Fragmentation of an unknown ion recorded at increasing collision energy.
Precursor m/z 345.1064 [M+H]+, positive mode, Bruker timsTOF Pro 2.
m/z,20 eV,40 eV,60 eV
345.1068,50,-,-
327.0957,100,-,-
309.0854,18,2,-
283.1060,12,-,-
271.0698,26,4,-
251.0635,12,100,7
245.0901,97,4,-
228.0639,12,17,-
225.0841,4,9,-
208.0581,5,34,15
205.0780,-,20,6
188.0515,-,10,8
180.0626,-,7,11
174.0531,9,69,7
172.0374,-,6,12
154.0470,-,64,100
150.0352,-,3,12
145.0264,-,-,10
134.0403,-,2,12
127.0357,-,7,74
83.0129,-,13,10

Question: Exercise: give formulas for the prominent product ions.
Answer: 327.0957 C15H14F3N2O3+; 309.0854 C15H12F3N2O2+; 283.1060 C14H14F3N2O+; 271.0698 C12H10F3N2O2+; 245.0901 C11H12F3N2O+; 228.0639 C11H9F3NO+; 174.0531 C8H7F3N+; 172.0374 C8H5F3N+
Question: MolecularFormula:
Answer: C15H15F3N2O4
Question: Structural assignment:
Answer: CC(C(=O)O)C(=O)NC1CCN(c2ccccc2C(F)(F)F)C1=O
